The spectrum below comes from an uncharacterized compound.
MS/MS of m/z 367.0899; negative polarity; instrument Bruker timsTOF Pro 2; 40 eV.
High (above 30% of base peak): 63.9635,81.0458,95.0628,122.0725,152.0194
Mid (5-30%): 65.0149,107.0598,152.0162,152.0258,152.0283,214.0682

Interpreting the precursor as [M-H]- gives M = 367.0899 + 1.0073, i.e. 368.0972 Da.
Of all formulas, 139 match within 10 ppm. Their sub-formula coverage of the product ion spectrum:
C13H22FN2O5PS +0.2 ppm, 97%
C14H22ClFN2O4S -0.3 ppm, 100%
C15H20N4O3S2 -1.4 ppm, 100%
C12H18F2N4O5S +1.6 ppm, 96%
Equal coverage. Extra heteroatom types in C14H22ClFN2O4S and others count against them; C15H20N4O3S2 stands (-1.4 ppm, RDBE 8).
Identify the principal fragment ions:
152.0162 C7H6NOS-, loss of C8H13N3O2S
122.0725 C6H8N3-, loss of C9H11NO3S2
95.0628 C5H7N2-, loss of C10H12N2O3S2
81.0458 C4H5N2-, loss of C11H14N2O3S2
63.9635 O2S-, loss of C15H19N4OS
Proposed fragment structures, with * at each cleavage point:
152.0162 *C(=O)NCCc1ccsc1
95.0628 *C(*)c1cnn(C)c1
81.0458 *c1cnn(C)c1
The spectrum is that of 3-(1-methyl-1H-pyrazol-4-yl)-1,1-dioxo-N-[2-(thiophen-3-yl)ethyl]-1lambda6-thiomorpholine-4-carboxamide, C15H20N4O3S2, SMILES Cn1cc(C2CS(=O)(=O)CCN2C(=O)NCCc2ccsc2)cn1.
